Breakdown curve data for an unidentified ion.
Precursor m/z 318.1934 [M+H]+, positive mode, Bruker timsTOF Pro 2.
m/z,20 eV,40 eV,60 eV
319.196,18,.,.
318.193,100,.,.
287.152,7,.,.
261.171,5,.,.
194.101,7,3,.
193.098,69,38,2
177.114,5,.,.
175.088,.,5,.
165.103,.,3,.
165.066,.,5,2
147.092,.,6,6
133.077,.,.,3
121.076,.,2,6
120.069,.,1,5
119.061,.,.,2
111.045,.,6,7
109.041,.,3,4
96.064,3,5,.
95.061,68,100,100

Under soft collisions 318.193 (C16H24N5O2+) leads; under hard collisions 95.061 (C5H7N2+) leads.
fragments: 193.098 C10H13N2O2+; 95.061 C5H7N2+
formula: C16H23N5O2
name: (2R,3R)-N-methyl-2-(1-methyl-1H-imidazol-2-yl)-N-[(1-methyl-1H-pyrazol-4-yl)methyl]oxane-3-carboxamide
smiles: CN(Cc1cnn(C)c1)C(=O)C1CCCOC1c1nccn1C
